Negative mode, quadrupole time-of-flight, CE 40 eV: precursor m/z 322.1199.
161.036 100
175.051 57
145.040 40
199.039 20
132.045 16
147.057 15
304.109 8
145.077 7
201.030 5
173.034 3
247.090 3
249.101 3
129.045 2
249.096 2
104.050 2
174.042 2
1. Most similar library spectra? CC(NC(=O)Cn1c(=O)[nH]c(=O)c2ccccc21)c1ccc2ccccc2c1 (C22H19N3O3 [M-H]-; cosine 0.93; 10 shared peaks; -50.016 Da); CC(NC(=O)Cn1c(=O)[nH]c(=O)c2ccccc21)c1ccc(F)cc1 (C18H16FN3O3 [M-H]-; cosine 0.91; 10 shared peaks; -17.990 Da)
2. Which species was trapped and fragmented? [M-H]-
3. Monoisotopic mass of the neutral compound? 323.1270
4. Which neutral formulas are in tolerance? C18H17N3O3 (+0.6 ppm), C12H22ClF4NO2 (-1.1 ppm), C7H20ClF2N7O3 (-3.9 ppm), C10H21F4N3O2S (-5.8 ppm), C13H23F2N3S2 (-9.2 ppm); 43 CHNOPSFCl formulas within 10 ppm
5. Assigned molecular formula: C18H17N3O3
6. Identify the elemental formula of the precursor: C18H16N3O3-
7. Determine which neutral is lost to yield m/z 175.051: C9H9NO
8. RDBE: 12
9. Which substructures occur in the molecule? amide; benzene ring; pyrimidine
10. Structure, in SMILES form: Cc1ccc(CNC(=O)Cn2c(=O)[nH]c(=O)c3ccccc32)cc1
11. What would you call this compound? 2-(2,4-dioxo-1,2,3,4-tetrahydroquinazolin-1-yl)-N-[(4-methylphenyl)methyl]acetamide
